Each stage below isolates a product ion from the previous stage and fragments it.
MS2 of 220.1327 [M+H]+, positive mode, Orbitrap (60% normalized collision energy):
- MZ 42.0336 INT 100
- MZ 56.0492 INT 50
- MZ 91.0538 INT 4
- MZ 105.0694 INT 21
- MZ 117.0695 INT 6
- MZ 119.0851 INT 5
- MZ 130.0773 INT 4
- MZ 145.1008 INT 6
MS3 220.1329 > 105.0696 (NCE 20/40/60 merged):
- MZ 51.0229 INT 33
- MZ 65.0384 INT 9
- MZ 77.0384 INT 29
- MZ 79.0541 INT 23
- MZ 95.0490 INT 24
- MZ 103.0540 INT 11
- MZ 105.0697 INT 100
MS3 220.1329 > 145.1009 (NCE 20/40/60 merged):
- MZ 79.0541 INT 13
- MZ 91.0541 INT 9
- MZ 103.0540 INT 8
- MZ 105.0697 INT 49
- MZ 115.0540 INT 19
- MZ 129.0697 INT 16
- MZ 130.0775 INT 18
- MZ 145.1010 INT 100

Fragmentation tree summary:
C13H18NO2+ -(C5H9NO2)-> C8H9+
C13H18NO2+ -(C2H5NO2)-> C11H13+
- Neutral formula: C13H17NO2
- Assigned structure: C1CC(C(=O)O)(c2cccc(C)c2)CCN1
